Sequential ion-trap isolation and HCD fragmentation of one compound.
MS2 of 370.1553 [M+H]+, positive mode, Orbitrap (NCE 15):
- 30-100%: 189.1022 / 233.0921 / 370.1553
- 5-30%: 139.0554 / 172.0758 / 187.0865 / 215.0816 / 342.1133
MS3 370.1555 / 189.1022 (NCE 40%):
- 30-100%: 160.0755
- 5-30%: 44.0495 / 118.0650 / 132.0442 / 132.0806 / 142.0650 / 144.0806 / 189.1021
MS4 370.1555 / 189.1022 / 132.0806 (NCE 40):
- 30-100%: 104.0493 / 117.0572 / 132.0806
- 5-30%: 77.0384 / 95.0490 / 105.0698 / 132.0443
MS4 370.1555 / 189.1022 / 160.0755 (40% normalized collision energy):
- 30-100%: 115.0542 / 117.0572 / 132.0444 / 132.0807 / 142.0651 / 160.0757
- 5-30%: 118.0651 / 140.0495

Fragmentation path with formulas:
C20H21FN3O3+, minus C9H8FNO2 gives C11H13N2O+, minus C2H3NO gives C9H10N+
C20H21FN3O3+, minus C9H8FNO2 gives C11H13N2O+, minus CH3N gives C10H10NO+
Formula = C20H20FN3O3
Smiles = COc1cc(F)cc(CNC(=O)N2CCC3(C2)C(=O)Nc2ccccc23)c1
